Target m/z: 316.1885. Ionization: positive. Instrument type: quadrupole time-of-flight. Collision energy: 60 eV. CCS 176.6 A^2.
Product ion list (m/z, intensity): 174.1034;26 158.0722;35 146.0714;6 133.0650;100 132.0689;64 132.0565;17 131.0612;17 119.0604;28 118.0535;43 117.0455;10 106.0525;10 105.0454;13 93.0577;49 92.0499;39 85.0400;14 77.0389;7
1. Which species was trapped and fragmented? [M+H]+
2. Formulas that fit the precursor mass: C15H21N7O (+1.5 ppm), C13H26N5O2P (-3.8 ppm), C10H27FN5O3P (-7.4 ppm), C9H26ClN7O3 (+8.4 ppm); 21 CHNOPSFCl formulas within 10 ppm
3. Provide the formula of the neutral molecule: C15H21N7O
4. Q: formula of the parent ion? C15H22N7O+
5. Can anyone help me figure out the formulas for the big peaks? 119.0604 C7H7N2+; 106.0525 C6H6N2+; 105.0454 C6H5N2+; 93.0577 C6H7N+; 92.0499 C6H6N+; 85.0400 C3H5N2O+; 77.0389 C6H5+
6. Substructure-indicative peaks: 77.0389 = phenyl
7. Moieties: amide; primary amine; benzene ring; pyrrolidine
8. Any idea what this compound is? 1-[(3S)-3-aminopyrrolidin-1-yl]-2-[(1-phenyl-1H-1,2,3,4-tetrazol-5-yl)amino]butan-1-one
9. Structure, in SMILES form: CCC(Nc1nnnn1-c1ccccc1)C(=O)N1CCC(N)C1
